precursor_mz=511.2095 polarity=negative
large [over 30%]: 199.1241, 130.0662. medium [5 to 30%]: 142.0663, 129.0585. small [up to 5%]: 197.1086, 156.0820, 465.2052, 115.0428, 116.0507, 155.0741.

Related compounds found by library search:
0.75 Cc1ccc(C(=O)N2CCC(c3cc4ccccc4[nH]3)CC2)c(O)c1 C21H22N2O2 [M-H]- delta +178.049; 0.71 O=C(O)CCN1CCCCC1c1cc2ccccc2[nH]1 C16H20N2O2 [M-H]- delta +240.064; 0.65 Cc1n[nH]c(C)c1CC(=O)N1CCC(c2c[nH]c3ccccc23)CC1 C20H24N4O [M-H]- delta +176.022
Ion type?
[M+HCOO]-
What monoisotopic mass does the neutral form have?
466.2117
Which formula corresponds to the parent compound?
C27H26N6O2
Note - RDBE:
18
Moieties:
urea; benzene ring; pyridine; indole; piperidine
Connectivity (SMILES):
O=C(Nc1cccc(Cn2nc3ccccn3c2=O)c1)N1CCCC(c2cc3ccccc3[nH]2)C1
Which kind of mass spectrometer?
Orbitrap ID-X, MSn scans merged into one pseudo-MS2
Collision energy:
stepped or merged NCE 15/20/40/60
